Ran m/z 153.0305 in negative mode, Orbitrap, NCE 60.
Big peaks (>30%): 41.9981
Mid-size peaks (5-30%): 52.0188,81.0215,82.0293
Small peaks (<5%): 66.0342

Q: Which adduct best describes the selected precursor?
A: [M-H]-
Q: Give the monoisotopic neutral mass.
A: 154.0378
Q: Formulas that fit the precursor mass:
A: C6H6N2O3 (-0.4 ppm), C4H8F2N2S (+1.0 ppm)
Q: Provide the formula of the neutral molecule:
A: C6H6N2O3
Q: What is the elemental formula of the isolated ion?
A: C6H5N2O3-
Q: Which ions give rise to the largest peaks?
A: 41.9981 CNO-
Q: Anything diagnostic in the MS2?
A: 41.9981 = cyanate
Q: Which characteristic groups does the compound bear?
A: carboxylic acid, pyrimidine
Q: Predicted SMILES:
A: O=C(O)Cn1cccnc1=O
